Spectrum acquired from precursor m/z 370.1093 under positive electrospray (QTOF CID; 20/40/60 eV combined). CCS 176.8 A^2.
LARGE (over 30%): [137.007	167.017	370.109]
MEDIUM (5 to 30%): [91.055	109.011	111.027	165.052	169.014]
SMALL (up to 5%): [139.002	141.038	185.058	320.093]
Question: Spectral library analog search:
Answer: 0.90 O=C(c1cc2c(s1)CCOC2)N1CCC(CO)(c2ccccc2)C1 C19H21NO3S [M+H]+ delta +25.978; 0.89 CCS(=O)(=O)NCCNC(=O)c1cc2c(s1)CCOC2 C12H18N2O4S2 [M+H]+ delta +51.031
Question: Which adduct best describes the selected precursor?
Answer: [M+H]+
Question: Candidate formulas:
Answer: C12H18ClF2N5O4 (+1.3 ppm), C13H14ClF2N9 (-2.3 ppm), C18H18F3NO2S (+2.7 ppm), C10H14F3N7O5 (+3.2 ppm); 119 CHNOPSFCl formulas within 10 ppm
Question: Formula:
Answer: C18H18F3NO2S
Question: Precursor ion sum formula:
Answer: C18H19F3NO2S+
Question: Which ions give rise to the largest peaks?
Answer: 167.017 C8H7O2S+
Question: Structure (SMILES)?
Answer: O=C(NC(CCc1ccccc1)C(F)(F)F)c1cc2c(s1)CCOC2
